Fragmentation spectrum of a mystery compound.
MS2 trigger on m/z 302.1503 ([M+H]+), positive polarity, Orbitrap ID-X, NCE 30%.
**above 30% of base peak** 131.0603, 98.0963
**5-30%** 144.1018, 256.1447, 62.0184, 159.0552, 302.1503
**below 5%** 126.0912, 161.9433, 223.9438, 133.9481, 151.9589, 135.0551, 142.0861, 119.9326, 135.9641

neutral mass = 301.1426
formula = C16H19N3O3
smiles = CC1(C(=O)O)CCCN(C(=O)Cc2cnn3ccccc23)C1
